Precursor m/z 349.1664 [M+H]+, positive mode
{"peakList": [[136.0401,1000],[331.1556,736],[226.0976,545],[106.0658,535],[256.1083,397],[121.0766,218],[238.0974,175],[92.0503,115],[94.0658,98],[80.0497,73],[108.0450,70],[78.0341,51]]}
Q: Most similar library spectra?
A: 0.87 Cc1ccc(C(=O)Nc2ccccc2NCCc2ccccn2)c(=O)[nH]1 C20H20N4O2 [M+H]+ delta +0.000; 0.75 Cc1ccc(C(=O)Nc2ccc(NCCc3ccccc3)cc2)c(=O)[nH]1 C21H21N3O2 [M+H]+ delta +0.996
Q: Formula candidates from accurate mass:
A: C20H20N4O2 (+1.4 ppm), C11H26ClFN4O5 (+4.4 ppm), C13H25FN6S2 (+7.2 ppm), C18H30Cl2O2 (-9.1 ppm), C8H17F5N10 (+9.6 ppm); 62 CHNOPSFCl formulas within 10 ppm
Q: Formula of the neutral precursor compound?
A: C20H20N4O2
Q: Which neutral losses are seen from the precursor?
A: H2O (water) to 331.1556
Q: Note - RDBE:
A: 13
Q: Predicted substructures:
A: amide; aniline nitrogen; benzene ring; pyridine
Q: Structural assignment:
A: Cc1cc(=O)c(C(=O)Nc2ccccc2NCCc2ccccn2)c[nH]1
Q: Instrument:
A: Bruker timsTOF Pro 2
Q: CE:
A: 20/40/60 eV combined
Q: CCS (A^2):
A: 184.3
